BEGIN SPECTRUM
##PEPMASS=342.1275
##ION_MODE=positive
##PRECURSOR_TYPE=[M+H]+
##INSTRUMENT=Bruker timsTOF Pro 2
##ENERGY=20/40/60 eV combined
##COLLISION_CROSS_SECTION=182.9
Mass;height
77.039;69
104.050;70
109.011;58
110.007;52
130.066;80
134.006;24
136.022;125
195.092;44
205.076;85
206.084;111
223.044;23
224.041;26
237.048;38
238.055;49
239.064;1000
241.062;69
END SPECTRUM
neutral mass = 341.1198
precursor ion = C18H20N3O2S+
fragments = 239.064 C14H11N2S+, 238.055 C14H10N2S+, 77.039 C6H5+
diagnostic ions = 77.039 = phenyl
formula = C18H19N3O2S
rdbe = 11
groups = alcohol; tertiary amine; benzene ring; pyrrolidine; thiophene; pyrazole
smiles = c1ccsc1-c1nn(-c2ccccc2)cc1CN1CC(O)C(O)C1
